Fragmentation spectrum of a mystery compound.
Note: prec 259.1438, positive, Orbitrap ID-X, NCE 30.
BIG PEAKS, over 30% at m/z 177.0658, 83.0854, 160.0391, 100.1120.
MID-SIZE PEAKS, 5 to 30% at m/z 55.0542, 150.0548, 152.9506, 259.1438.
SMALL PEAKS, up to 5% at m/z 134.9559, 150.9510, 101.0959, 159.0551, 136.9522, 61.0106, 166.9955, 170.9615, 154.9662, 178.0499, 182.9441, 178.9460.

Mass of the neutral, [M+H-H2O]+ basis: 259.1438 + 17.0033 = 276.1471 Da
For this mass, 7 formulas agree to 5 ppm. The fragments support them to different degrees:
C15H20N2O3 -1.1 ppm, 89%
C9H21N6O2P +2.6 ppm, 37%
C8H20N8OS -3.6 ppm, 37%
C8H17FN8O2 +4.5 ppm, 38%
m/z 177.0658 -> C9H9N2O2+ (from C15H20N2O3); no match within C8H17FN8O2.
On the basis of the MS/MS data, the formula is C15H20N2O3 (-1.1 ppm; 7 rings and double bonds).
Fragment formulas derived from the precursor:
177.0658 C9H9N2O2+, loss of C6H10
160.0391 C9H6NO2+, loss of C6H13N
159.0551 C9H7N2O+, loss of C6H12O
101.0959 C6H13O+, loss of C9H6N2O
100.1120 C6H14N+, loss of C9H5NO2
83.0854 C6H11+, loss of C9H8N2O2
55.0542 C4H7+, loss of C11H12N2O2
Candidate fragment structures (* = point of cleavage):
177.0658 *NC(=O)Cc1noc2ccccc12
160.0391 *C(=O)Cc1noc2ccccc12
101.0959 *C(C)(C)C(C)(C)O
100.1120 *NC(C)(C)C(*)(C)C
Compound: CC(C)(O)C(C)(C)NC(=O)Cc1noc2ccccc12; Formula: C15H20N2O3
